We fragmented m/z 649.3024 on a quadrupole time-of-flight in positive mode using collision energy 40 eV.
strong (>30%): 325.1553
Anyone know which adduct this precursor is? [2M+H]+. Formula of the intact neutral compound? C19H20N2O3.
